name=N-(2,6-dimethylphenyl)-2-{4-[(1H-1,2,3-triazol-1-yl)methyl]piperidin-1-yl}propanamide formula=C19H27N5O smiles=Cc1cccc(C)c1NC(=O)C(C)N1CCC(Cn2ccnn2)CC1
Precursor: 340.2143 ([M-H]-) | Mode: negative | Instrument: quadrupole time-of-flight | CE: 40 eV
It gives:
m/z 68.0267,46.4; 120.0806,20.9 [C8H10N-]; 146.0621,2.7; 156.0814,8.3 [C11H10N-]; 160.0765,100.0 [C10H10NO-]; 191.1155,10.0 [C11H15N2O-]; 243.1515,3.0; 243.1637,4.3; 271.1791,14.7 [C17H23N2O-]; 312.2029,3.0; 340.2102,4.2 [C19H26N5O-]
Ion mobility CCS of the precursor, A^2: 185.1
